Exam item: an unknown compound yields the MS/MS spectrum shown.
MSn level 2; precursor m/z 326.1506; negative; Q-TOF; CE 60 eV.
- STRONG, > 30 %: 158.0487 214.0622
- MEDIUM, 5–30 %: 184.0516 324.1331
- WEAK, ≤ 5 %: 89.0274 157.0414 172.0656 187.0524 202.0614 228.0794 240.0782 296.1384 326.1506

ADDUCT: [M-H]-
FORMULA: C18H21N3O3
SMILES: Cc1nc2cc(C(=O)N3CCCCC34CCOC4)ccc2c(=O)[nH]1
